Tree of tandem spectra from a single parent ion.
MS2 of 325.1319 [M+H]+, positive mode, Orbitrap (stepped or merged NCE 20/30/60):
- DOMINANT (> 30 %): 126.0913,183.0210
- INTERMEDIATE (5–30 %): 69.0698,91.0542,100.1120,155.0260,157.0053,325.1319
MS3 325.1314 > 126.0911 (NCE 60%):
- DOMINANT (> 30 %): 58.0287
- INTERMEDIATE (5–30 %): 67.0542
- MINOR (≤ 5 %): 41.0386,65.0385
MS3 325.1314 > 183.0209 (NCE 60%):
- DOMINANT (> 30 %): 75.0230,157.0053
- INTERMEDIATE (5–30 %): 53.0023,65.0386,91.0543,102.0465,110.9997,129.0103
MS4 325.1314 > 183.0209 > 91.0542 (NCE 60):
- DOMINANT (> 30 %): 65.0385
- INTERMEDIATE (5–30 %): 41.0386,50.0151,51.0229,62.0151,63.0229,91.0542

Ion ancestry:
C16H22ClN2O3+ -(C9H10ClNO2)-> C7H12NO+
C16H22ClN2O3+ -(C7H14N2O)-> C9H8ClO2+ -(C2HClO2)-> C7H7+
formula: C16H21ClN2O3
smiles: CN(C(=O)NCc1cc(Cl)c2c(c1)OCCO2)C1CCCC1
